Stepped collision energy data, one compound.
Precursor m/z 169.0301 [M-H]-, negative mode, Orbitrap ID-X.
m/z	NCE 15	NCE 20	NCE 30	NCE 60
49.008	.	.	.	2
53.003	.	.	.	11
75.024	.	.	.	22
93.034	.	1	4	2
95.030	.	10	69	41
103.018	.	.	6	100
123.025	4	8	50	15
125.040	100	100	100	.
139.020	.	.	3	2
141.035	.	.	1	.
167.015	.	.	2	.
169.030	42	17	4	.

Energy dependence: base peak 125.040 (C7H6FO-) at low CE -> 103.018 (C7H3O-) at high CE.
Question: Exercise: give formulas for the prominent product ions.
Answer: 125.040 C7H6FO-, 123.025 C7H4FO-, 103.018 C7H3O-, 95.030 C6H4F-, 75.024 C6H3-
Question: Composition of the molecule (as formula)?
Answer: C8H7FO3
Question: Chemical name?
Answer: 4-Fluoromandelic acid
Question: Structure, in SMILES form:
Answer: OC(C(=O)O)c1ccc(F)cc1
